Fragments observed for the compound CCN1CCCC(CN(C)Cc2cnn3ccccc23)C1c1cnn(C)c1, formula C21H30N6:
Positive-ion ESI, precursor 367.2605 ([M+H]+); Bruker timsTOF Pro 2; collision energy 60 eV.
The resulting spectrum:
78.0342:8[C5H4N+] 104.0501:36[C7H6N+] 131.0612:100[C8H7N2+]
